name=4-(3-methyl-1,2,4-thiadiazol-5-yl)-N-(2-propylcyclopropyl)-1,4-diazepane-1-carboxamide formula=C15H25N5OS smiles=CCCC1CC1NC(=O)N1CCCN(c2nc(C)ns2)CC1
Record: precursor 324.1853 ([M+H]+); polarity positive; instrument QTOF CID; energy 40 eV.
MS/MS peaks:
101.0174|0.14 [C3H5N2S+] 113.0175|0.12 [C4H5N2S+] 115.0331|0.14 128.0283|0.34 [C4H6N3S+] 141.0485|0.17 [C6H9N2S+] 142.0437|0.28 [C5H8N3S+]
154.0435|0.08 [C6H8N3S+] 156.0232|0.09 156.0597|0.54 [C6H10N3S+] 157.0433|0.19 182.0749|0.12 [C8H12N3S+] 183.0710|0.13 [C7H11N4S+]
184.0548|0.09 197.0497|1.00 [C7H9N4OS+] 199.1015|0.20 [C8H15N4S+] 225.0810|0.70 [C9H13N4OS+]
